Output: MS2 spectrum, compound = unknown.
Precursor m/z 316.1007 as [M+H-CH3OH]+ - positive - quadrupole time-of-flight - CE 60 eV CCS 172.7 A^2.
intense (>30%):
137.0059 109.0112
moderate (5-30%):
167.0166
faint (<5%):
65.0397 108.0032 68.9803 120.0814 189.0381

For [M+H-CH3OH]+ the neutral molecule weighs 316.1007 + 31.0189 = 347.1196.
Formula: C18H21NO4S, +1.5 ppm, RDBE 9 (one of 72 candidates at 10 ppm).
Annotated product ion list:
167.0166 C8H7O2S+, loss of C9H11NO
137.0059 C7H5OS+, loss of C10H13NO2
109.0112 C6H5S+, loss of C11H13NO3
65.0397 C5H5+, loss of C12H13NO3S
Formula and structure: C18H21NO4S; c1cc(COC)oc1C1CCCN1C(=O)c1cc2c(s1)CCOC2
